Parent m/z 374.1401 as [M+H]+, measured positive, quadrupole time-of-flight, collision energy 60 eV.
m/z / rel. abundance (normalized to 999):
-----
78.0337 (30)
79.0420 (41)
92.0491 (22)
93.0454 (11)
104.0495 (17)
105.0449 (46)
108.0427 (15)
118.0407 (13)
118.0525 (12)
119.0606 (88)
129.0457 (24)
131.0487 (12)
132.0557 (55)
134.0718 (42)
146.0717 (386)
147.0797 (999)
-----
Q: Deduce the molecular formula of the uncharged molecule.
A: C16H19N7O2S
Q: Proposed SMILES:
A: Cc1nn(C)c2ncc(S(=O)(=O)Nc3nn(C(C)(C)C)cc3C#N)cc12
